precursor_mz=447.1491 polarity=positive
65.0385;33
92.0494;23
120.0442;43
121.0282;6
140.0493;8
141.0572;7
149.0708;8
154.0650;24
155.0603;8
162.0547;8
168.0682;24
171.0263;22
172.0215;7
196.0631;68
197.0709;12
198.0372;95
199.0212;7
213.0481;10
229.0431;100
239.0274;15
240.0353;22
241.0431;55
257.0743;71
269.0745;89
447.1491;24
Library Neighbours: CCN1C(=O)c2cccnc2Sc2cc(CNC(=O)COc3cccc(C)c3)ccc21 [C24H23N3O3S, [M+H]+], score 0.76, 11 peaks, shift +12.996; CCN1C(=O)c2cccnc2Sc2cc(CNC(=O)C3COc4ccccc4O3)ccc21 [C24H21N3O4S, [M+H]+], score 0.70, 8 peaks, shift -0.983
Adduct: [M+H]+
Formula: C24H22N4O3S
Fragments: 269.0745 C15H13N2OS+, 229.0431 C12H9N2OS+, 198.0372 C12H8NS+
Smiles: CCN1C(=O)c2cccnc2Sc2cc(CNC(=O)c3ccc(NC(C)=O)cc3)ccc21
Name: 4-ACETAMIDO-N-[(6-ETHYL-5-OXO-5,6-DIHYDROPYRIDO[2,3-B][1,5]BENZOTHIAZEPIN-9-YL)METHYL]BENZAMIDE
Instrument: Orbitrap ID-X, MSn scans merged into one pseudo-MS2
Collision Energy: merged NCE 20/30/40/60
